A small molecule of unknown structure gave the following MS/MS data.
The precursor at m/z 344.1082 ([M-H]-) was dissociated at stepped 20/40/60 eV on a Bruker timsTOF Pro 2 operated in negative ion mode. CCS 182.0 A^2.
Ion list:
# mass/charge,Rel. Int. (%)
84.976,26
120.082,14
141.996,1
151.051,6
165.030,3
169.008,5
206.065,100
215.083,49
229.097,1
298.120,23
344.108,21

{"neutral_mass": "345.1147", "precursor_ion": "C17H18N3O3S-", "fragments": "298.120 C16H16N3O3-; 215.083 C12H11N2O2-; 206.065 C11H12NOS-; 120.082 C8H10N-; 84.976 C3HOS-", "formula": "C17H19N3O3S", "rdbe": "10", "groups": "amide; thioether; benzene ring", "smiles": "Cc1ccc(NC(=O)C2CSCN2C(=O)c2cc(C)no2)c(C)c1"}
